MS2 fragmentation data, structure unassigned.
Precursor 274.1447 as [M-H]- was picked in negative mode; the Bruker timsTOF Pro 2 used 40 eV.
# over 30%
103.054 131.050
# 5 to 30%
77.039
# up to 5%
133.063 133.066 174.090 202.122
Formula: C16H21NO3
Smiles: CCC1CCN(C(=O)CCc2ccccc2C(=O)O)C1
